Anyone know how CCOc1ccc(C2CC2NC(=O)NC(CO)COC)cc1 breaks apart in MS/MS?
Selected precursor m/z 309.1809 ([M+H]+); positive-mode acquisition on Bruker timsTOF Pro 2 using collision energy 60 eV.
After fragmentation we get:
strong (>30%): 133.0651 [C9H9O+] 107.0496 [C7H7O+] 105.0704 [C8H9+] 79.0544 [C6H7+] 77.0387 [C6H5+]
medium (5-30%): 135.0676 134.0607 131.0495 [C9H7O+] 130.0649 [C9H8N+] 116.0493 [C8H6N+] 115.0549 [C9H7+] 103.0548 [C8H7+] 91.0542 [C7H7+] 89.0389 [C7H5+] 81.0338 78.0342
CCS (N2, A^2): 175.1
